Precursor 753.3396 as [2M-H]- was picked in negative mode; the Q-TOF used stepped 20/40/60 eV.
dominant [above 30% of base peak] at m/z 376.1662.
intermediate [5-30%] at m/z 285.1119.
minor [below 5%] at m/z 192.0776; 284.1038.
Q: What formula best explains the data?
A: C22H23N3O3
Q: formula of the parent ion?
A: C44H45N6O6-
Q: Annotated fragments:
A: 376.1662 C22H22N3O3-, 284.1038 C15H14N3O3-
Q: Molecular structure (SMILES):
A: O=C(Nc1cc(C2CCOCC2)[nH]n1)c1cccc(OCc2ccccc2)c1
